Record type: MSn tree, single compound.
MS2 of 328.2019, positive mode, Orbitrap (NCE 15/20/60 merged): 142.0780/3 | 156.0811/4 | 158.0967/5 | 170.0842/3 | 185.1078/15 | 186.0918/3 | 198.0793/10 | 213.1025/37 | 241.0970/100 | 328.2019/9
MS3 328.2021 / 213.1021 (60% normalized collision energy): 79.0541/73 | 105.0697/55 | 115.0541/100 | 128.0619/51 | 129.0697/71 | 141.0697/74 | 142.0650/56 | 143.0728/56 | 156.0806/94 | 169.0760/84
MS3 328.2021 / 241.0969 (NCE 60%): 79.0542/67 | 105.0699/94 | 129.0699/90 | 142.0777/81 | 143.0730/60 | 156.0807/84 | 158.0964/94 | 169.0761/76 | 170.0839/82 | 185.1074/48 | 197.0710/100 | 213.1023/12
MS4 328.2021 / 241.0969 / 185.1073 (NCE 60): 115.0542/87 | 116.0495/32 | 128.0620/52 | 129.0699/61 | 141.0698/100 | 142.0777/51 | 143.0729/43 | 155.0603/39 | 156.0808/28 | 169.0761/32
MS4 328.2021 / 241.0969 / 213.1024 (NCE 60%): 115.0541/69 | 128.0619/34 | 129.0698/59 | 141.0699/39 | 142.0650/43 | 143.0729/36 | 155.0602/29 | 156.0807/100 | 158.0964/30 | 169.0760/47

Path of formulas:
C19H26N3O2+, minus C6H13NO gives C13H13N2O+
C19H26N3O2+, minus C5H13N gives C14H13N2O2+, minus C2O2 gives C12H13N2+
C19H26N3O2+, minus C5H13N gives C14H13N2O2+, minus CO gives C13H13N2O+
{"adduct": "[M+H]+", "formula": "C19H25N3O2", "smiles": "Cc1ccc(-c2ccc(=O)n(CC(=O)NCCC(C)C)n2)cc1C"}
